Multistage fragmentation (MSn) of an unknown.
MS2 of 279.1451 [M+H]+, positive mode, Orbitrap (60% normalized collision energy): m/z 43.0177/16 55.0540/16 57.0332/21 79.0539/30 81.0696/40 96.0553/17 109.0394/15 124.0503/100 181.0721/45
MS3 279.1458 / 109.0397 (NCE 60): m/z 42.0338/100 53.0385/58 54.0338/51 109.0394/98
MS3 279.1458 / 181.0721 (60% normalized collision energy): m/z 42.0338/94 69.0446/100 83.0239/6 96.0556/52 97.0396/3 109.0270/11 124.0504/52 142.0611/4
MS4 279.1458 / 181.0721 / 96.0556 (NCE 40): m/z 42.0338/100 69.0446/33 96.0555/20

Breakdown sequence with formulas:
C13H19N4O3+, minus C6H10O gives C7H9N4O2+
1. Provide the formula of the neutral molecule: C13H18N4O3
2. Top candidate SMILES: O1CCCC(Cn2cnc3c2c(=O)n(C)c(=O)n3C)C1
